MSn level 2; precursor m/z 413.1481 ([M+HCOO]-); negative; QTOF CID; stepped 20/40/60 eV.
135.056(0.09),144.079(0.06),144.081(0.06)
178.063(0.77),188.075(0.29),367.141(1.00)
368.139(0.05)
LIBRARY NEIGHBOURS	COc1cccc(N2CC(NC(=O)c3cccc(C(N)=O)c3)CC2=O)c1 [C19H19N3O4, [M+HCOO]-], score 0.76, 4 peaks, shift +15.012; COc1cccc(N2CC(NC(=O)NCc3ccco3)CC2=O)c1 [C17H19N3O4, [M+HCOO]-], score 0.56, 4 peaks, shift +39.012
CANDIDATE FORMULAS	C18H25ClN2O4 (-1.1 ppm), C11H25ClN8O2S (-2.9 ppm), C19H20N4O4 (+3.9 ppm), C14H21ClN8O2 (+6.2 ppm), C18H23F2N2O2P (+9.2 ppm); 84 CHNOPSFCl formulas within 10 ppm
FORMULA	C19H20N4O4
GROUPS	amide, benzene ring
SMILES	Cc1cc(C)cc(C(=O)NCC(=O)Nc2cc(C(N)=O)cc(C(N)=O)c2)c1
